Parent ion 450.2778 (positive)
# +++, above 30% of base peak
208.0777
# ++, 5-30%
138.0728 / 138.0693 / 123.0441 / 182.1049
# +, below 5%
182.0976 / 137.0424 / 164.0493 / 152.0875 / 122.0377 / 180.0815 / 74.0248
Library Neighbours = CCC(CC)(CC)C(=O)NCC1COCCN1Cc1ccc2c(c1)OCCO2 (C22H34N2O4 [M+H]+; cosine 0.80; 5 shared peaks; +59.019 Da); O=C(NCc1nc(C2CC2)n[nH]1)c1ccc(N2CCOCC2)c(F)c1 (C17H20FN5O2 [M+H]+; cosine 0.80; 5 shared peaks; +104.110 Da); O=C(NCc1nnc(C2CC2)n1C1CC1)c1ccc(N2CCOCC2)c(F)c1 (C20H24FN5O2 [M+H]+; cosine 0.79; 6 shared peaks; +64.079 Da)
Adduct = [M+H]+
Formula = C24H36FN3O4
Smiles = CC(C)(C)OC(=O)NCC1CCC(CNC(=O)c2ccc(N3CCOCC3)c(F)c2)CC1
Instrument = Bruker timsTOF Pro 2
Collision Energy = 60 eV
Ccs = 212.4
